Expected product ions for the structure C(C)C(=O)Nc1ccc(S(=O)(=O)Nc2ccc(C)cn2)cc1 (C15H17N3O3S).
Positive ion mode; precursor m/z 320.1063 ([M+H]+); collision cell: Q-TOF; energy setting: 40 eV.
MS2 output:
- 80.050 / 20
- 81.057 / 17
- 92.050 / 19
- 93.034 / 10
- 94.066 / 8
- 107.061 / 35
- 108.045 / 39
- 108.069 / 100
- 148.077 / 46
- 156.012 / 11
- 198.103 / 31
- 254.129 / 22
